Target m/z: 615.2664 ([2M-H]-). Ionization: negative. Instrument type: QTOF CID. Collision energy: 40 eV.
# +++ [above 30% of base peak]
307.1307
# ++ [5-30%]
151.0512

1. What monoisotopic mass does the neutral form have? 308.1372
2. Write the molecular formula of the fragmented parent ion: C30H39N4O10-
3. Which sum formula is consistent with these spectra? C15H20N2O5
4. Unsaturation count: 7
5. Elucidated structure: C1COCCC1C(CNC(=O)c1ccc(=O)n(C)c1)C(=O)O
